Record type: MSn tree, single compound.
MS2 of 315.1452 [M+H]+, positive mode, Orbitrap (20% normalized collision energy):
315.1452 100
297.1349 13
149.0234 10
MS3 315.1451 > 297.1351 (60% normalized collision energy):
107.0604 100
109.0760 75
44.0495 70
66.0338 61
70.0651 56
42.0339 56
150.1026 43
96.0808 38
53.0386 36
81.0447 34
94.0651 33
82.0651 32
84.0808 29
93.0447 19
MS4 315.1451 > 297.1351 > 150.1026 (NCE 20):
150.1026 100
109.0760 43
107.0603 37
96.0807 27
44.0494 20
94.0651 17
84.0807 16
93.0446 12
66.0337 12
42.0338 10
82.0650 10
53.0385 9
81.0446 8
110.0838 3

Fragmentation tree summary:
C16H19N4O3+ -(H2O)-> C16H17N4O2+ -(C8H5NO2)-> C8H12N3+
1. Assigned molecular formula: C16H18N4O3
2. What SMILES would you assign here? Cc1cc(N(C)C)nc(CNC(=O)c2ccc3c(c2)OCO3)n1
